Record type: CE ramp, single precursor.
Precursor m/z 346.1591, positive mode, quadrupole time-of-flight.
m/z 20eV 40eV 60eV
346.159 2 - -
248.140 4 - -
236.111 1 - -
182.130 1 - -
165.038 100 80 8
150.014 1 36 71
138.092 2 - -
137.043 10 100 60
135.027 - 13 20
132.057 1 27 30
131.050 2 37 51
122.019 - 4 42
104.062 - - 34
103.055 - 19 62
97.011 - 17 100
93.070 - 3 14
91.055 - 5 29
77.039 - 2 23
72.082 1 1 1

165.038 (C9H9OS+) is most intense at low collision energy but is overtaken by 97.011 (C5H5S+) at high collision energy.
Adduct	[M+H]+
Fragments	165.038 C9H9OS+, 137.043 C8H9S+, 135.027 C8H7S+, 132.057 C7H6N3+, 122.019 C7H6S+, 97.011 C5H5S+
Formula	C18H23N3O2S
Smiles	Cc1ccsc1C1CC1C(=O)NC(c1nc(C2CC2)no1)C(C)C
Name	N-[1-(3-cyclopropyl-1,2,4-oxadiazol-5-yl)-2-methylpropyl]-2-(3-methylthiophen-2-yl)cyclopropane-1-carboxamide
